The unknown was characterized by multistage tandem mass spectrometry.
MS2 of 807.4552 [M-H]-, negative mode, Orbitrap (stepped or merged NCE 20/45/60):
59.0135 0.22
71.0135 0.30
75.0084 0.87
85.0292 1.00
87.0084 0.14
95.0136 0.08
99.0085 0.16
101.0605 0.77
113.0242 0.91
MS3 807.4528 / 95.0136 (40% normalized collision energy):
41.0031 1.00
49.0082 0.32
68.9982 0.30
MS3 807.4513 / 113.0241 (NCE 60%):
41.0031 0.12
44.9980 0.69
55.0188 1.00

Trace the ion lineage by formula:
C43H67O14-, minus C38H64O12 gives C5H3O2-
C43H67O14-, minus C38H62O11 gives C5H5O3-
FORMULA: C43H68O14
CLASS: Prenol lipids / Terpene glycosides
NP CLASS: Terpenoids > Triterpenoids
SMILES: CCC(C)C(=O)OC1C(O)C2(COC(C)=O)C(O)CC3(C)C(=CCC4C5(C)CCC(OC6OC(C(=O)O)C(O)C(O)C6O)C(C)(CO)C5CCC43C)C2CC1(C)C
NAME: Gymnemic acid II
